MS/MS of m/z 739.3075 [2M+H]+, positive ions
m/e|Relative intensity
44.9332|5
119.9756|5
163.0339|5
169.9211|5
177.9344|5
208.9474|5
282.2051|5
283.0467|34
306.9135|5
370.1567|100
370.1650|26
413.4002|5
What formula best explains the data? C20H20FN3O3. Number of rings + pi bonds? 12. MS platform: Bruker timsTOF Pro 2. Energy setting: 40 eV. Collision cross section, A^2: 248.8.
